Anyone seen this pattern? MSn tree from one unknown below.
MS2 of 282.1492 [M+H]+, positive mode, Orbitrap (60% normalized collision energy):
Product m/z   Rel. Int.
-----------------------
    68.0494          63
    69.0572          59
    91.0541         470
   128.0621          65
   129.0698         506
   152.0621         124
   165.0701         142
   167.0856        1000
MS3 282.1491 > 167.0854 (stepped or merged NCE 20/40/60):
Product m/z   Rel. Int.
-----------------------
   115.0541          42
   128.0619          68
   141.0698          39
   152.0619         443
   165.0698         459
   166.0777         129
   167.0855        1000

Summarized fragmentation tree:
C18H20NO2+ -(C5H9NO2)-> C13H11+
Assigned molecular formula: C18H19NO2. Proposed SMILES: O=C(O)C(c1ccccc1)(c1ccccc1)C1CCNC1.
